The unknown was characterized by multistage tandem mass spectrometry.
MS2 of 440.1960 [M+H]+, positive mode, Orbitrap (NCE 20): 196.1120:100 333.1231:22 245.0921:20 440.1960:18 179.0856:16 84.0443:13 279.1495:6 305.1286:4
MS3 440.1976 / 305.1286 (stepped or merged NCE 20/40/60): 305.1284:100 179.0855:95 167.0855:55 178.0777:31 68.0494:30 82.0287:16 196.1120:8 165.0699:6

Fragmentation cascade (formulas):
C27H26N3O3+, minus C8H9NO gives C19H17N2O2+
formula	C27H25N3O3
smiles	Cc1cccc(N2C(=O)NC(CCC(=O)N3Cc4ccccc4-c4ccccc4C3)C2=O)c1
